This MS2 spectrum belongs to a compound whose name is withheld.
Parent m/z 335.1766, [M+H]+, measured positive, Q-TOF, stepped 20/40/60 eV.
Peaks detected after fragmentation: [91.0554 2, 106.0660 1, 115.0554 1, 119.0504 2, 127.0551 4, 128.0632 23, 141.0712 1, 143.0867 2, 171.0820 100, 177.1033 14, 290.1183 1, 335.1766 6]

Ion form [M+H]+; neutral M computed as 335.1766 - 1.0073 = 334.1693.
Of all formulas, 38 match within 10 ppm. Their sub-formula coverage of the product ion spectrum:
C18H23FN2O3 +0.2 ppm, 99%
C21H22N2O2 +3.6 ppm, 99%
C16H23ClN6 +6.1 ppm, 100%
C18H26N2O2S -6.5 ppm, 99%
C14H19FN8O +8.2 ppm, 100%
Fragment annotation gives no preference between C21H22N2O2 and C16H23ClN6; C21H22N2O2 is the formula (+3.6 ppm, RDBE 12).
Candidate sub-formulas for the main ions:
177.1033 C10H13N2O+, loss of C11H10O
171.0820 C12H11O+, loss of C9H12N2O
128.0632 C10H8+, loss of C11H15N2O2
127.0551 C10H7+, loss of C11H16N2O2
Explained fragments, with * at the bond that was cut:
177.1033 *CNc1cccc(C(=O)N(C)C)c1
171.0820 *Cc1ccc(-c2ccc(C)cc2)o1
The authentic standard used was N,N-dimethyl-3-({[5-(4-methylphenyl)furan-2-yl]methyl}amino)benzamide, C21H22N2O2, SMILES Cc1ccc(-c2ccc(CNc3cccc(C(=O)N(C)C)c3)o2)cc1.
